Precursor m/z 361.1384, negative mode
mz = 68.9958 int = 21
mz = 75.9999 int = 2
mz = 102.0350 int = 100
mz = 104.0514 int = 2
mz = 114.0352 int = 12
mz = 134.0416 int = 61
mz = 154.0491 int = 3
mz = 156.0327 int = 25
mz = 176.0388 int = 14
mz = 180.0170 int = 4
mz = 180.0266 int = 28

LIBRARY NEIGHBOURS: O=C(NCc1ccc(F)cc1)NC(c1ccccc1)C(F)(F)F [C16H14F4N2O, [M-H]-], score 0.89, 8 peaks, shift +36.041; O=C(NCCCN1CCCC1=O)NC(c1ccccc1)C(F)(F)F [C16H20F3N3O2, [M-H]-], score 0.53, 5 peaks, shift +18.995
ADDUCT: [M+HCOO]-
FORMULA: C15H19F3N2O2
GROUPS: urea; benzene ring; trifluoromethyl
SMILES: CC1(NC(=O)NC(c2ccccc2)C(F)(F)F)CCOCC1
INSTRUMENT: Bruker timsTOF Pro 2
COLLISION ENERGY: 60 eV
CCS: 178.8
